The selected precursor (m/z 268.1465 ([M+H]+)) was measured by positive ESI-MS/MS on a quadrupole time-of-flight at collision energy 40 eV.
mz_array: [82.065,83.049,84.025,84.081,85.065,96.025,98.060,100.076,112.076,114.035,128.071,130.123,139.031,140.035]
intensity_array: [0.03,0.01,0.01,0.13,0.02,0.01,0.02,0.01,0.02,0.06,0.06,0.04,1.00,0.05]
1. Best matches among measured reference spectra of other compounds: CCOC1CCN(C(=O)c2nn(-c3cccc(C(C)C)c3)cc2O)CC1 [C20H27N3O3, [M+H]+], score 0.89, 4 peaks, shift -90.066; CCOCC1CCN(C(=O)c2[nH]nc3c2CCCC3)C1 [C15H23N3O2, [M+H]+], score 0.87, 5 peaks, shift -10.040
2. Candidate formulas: C10H19F2N3O3 (-0.8 ppm), C14H22NO2P (+1.5 ppm), C13H18FN3O2 (+3.4 ppm), C13H21N3OS (-4.9 ppm); 10 CHNOPSFCl formulas within 10 ppm
3. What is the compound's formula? C13H18FN3O2
4. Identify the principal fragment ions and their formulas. 139.031 C6H4FN2O+; 128.071 C6H10NO2+; 84.081 C5H10N+
5. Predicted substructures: urea; pyridine; pyrrolidine; aryl fluoride
6. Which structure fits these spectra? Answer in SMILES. CCOCC1CCN(C(=O)Nc2ccncc2F)C1
